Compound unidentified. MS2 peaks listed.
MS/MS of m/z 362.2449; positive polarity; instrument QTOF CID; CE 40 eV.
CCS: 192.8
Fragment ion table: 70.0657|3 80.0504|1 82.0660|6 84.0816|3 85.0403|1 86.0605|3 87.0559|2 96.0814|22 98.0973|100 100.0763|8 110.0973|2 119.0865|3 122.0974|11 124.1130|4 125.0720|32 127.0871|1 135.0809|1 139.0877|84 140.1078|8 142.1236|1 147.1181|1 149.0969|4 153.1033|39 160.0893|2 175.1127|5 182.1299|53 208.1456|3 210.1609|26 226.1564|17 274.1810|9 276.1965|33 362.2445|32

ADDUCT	[M+H]+
FORMULA	C20H31N3O3
SMILES	Cc1ccc(C)c(OCC(O)CN2CCC(N3CCNC3=O)CC2)c1C
